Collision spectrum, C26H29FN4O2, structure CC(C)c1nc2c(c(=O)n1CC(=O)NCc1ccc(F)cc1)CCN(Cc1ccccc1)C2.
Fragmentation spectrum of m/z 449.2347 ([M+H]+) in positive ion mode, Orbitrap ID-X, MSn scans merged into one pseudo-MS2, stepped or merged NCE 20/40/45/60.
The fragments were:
strong (>30%): 91.0541 449.2347
medium (5-30%): 65.0385 79.0416 135.0552 204.1132 232.1082 233.1160 357.1718
weak (<5%): 51.0229 63.0228 80.0494 190.0975 205.1210 234.1238 324.1706
